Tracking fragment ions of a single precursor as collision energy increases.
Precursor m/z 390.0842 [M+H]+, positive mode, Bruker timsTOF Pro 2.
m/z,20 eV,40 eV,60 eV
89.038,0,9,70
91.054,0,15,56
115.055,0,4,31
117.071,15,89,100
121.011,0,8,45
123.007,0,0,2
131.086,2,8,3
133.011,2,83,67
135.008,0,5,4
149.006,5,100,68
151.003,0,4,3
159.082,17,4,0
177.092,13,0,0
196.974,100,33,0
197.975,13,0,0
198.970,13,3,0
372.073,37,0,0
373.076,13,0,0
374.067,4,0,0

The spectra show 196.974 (C8H5O2S2+) as the strongest signal at low energy, with 117.071 (C9H9+) taking its place at high energy.
- Fragment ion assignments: 372.073 C19H18NO3S2+, 196.974 C8H5O2S2+, 177.092 C11H13O2+, 133.011 C8H5S+, 117.071 C9H9+, 115.055 C9H7+, 91.054 C7H7+, 89.038 C7H5+
- what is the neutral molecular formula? C19H19NO4S2
- Compound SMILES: O=C(O)CCC(Cc1ccccc1)NS(=O)(=O)c1csc2ccccc12
